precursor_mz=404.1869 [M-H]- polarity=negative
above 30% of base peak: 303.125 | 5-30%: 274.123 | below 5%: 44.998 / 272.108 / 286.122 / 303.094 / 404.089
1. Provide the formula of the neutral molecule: C25H27NO4
2. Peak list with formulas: 303.125 C20H17NO2-, 274.123 C19H16NO-
3. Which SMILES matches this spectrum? Cc1nc2ccccc2c(-c2ccc3c(c2)CCCO3)c1C(OC(C)(C)C)C(=O)O
4. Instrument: Orbitrap ID-X
5. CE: 20% (normalized)
